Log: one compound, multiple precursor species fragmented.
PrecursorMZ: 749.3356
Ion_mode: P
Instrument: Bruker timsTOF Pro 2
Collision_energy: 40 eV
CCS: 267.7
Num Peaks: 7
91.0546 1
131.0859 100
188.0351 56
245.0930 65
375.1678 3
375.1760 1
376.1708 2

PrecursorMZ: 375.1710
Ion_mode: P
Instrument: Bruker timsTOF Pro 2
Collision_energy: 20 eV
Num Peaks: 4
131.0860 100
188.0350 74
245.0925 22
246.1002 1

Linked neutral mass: 374.1642 from 749.3356 as [2M+H]+; 374.1637 from 375.1710 as [M+H]+
formula	C23H22N2O3
fragments	from the [2M+H]+ precursor, 245.0930 C13H13N2O3+; 188.0351 C10H6NO3+; 131.0859 C10H11+
smiles	CN1C(=O)c2ccc(C(=O)N(C3CC3)C3CCCc4ccccc43)cc2C1=O
name	N-cyclopropyl-2-methyl-1,3-dioxo-N-(1,2,3,4-tetrahydronaphthalen-1-yl)-2,3-dihydro-1H-isoindole-5-carboxamide
